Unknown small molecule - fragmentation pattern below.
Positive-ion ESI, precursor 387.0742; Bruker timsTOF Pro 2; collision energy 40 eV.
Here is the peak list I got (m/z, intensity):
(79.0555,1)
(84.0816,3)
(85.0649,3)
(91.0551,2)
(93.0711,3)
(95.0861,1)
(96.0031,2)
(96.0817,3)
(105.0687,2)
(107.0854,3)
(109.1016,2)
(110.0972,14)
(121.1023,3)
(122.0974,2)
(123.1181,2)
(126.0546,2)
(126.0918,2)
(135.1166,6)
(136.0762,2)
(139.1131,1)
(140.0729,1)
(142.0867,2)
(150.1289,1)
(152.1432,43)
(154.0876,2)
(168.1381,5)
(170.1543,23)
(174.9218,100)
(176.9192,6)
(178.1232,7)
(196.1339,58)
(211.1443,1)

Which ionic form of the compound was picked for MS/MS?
[M+H]+
Elemental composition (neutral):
C16H23BrN2O2S
Inferred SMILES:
C(NC(=O)N1CCC(C2CCCCO2)CC1)c1ccc(Br)s1
